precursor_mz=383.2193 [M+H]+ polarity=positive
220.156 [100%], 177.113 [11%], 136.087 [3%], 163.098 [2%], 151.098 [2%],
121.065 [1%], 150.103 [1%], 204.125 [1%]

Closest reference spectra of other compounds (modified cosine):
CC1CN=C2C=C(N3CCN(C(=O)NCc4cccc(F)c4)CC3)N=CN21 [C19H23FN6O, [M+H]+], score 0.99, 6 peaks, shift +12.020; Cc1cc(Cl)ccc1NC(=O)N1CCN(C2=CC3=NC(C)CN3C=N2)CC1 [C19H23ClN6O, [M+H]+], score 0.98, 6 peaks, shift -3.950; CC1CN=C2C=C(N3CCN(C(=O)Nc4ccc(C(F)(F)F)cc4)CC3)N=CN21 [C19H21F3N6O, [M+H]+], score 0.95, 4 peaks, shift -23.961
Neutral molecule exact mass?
382.2117
Elemental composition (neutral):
C20H26N6O2
Structure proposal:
COc1cccc(CNC(=O)N2CCN(C3=CC4=NC(C)CN4C=N3)CC2)c1
What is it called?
N-[(3-METHOXYPHENYL)METHYL]-4-{2-METHYL-2H,3H-IMIDAZO[1,2-C]PYRIMIDIN-7-YL}PIPERAZINE-1-CARBOXAMIDE
Instrument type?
Orbitrap ID-X
Energy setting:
NCE 60%
